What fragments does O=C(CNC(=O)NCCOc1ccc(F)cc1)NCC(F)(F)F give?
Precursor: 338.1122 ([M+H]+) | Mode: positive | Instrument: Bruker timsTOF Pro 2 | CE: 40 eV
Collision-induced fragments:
mass = [70.0294,72.0447,99.0553,100.0367,101.0714,127.0504,139.0554,155.0427,156.0826,185.0730,213.1038];
y = [2.2,25.2,11.5,3.0,19.8,48.6,4.5,3.6,100.0,4.2,3.1];
Ion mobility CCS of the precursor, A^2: 177.4
